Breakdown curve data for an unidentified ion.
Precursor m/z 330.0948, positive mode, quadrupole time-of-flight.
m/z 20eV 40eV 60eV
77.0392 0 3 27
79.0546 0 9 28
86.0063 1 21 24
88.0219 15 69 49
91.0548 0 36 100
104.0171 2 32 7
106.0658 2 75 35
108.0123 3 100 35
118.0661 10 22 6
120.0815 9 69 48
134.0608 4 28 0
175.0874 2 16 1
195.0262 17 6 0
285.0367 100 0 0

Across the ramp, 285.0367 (C11H13N2O3S2+) is the base peak at the low end and 91.0548 (C7H7+) at the high end.
Adduct	[M+H]+
Fragments	285.0367 C11H13N2O3S2+; 175.0874 C10H11N2O+; 134.0608 C8H8NO+; 120.0815 C8H10N+; 118.0661 C8H8N+; 108.0123 C2H6NO2S+; 106.0658 C7H8N+; 104.0171 C3H6NOS+
Formula	C13H19N3O3S2
Smiles	Cc1cccc(NC(=O)C2CSCN2S(=O)(=O)N(C)C)c1
